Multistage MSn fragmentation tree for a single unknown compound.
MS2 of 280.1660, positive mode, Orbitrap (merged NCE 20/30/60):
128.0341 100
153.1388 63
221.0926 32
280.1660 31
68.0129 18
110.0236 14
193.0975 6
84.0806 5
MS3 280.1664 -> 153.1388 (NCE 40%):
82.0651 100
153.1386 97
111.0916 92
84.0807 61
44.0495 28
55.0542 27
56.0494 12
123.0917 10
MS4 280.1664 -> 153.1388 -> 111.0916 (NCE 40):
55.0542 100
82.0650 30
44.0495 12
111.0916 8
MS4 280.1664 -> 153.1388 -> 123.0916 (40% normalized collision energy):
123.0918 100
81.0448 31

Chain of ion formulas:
C14H22N3O3+ -(C5H5NO3)-> C9H17N2+ -(C3H6)-> C6H11N2+
C14H22N3O3+ -(C5H5NO3)-> C9H17N2+ -(C2H6)-> C7H11N2+
Question: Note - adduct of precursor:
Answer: [M+H]+
Question: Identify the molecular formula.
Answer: C14H21N3O3
Question: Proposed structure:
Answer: CCCNC(=O)C1CCCN(C(=O)c2ncoc2C)C1
